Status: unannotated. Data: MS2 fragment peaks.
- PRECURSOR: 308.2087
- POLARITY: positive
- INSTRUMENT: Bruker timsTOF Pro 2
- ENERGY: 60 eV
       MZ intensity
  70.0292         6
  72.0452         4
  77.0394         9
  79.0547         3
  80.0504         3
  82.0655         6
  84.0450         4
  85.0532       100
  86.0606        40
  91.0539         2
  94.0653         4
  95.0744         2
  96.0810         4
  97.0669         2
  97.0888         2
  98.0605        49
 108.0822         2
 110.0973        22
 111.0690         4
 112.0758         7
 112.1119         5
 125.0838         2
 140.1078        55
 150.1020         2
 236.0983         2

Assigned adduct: [M+H]+. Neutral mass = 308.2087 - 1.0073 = 307.2014 Da.
With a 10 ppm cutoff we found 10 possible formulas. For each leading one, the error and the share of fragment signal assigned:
C12H26FN5O3 -1.8 ppm, 96%
C15H25N5O2 +1.9 ppm, 99%
C13H30N3O3P -3.4 ppm, 91%
C12H29N5O2S -9.0 ppm, 91%
Assigned: C15H25N5O2; ppm error +1.9; rings + double bonds 6.
Consistent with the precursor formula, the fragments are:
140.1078 C8H14NO+, loss of C7H12N4O
112.1119 C7H14N+, loss of C8H12N4O2
112.0758 C6H10NO+, loss of C9H16N4O
110.0973 C7H12N+, loss of C8H14N4O2
98.0605 C5H8NO+, loss of C10H18N4O
86.0606 C4H8NO+, loss of C11H18N4O
82.0655 C5H8N+, loss of C10H18N4O2
77.0394 C6H5+, loss of C9H21N5O2
70.0292 C3H4NO+, loss of C12H22N4O
Substructure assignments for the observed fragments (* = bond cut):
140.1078 *CN1CCOCC1C1CC1
98.0605 *CN1CCOCC1*
86.0606 *C1COCCN1*
Best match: C1CC1C1COCCN1Cc1nnnn1CC1CCOCC1 [C15H25N5O2]
